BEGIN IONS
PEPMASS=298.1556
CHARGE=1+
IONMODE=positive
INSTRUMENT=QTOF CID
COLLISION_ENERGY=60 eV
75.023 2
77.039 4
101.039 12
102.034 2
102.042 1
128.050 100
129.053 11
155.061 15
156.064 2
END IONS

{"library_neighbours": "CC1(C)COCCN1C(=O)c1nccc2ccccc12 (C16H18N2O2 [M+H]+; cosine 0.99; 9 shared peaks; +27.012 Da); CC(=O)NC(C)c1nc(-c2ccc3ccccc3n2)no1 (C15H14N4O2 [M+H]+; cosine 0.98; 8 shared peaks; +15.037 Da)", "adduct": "[M+H]+", "formula": "C17H19N3O2", "precursor_ion": "C17H20N3O2+", "fragments": "155.061 C10H7N2+, 128.050 C9H6N+, 77.039 C6H5+", "diagnostic_ions": "77.039 = phenyl", "smiles": "CC(C)C1C(=O)NCCN1C(=O)c1nccc2ccccc12"}
